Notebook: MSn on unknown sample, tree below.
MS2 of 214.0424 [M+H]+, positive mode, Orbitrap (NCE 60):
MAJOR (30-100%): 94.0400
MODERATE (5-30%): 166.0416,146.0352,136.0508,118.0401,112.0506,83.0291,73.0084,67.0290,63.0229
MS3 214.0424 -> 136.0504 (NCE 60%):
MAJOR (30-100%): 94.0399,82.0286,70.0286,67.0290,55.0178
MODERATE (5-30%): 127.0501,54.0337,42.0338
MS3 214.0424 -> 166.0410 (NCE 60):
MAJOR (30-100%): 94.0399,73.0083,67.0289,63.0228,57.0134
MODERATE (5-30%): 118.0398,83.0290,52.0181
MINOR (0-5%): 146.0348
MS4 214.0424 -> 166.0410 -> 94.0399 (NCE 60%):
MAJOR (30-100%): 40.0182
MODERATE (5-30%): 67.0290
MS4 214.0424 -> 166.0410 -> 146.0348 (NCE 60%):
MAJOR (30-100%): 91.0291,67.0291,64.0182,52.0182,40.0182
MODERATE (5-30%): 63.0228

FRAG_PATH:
C8H6F2N3O2+ -(C2F2O)-> C6H6N3O+
C8H6F2N3O2+ -(CHFO)-> C7H5FN3O+ -(FH)-> C7H4N3O+
- Molecular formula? C8H5F2N3O2
- Canonical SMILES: O=C(O)c1cnc2ccnn2c1C(F)F
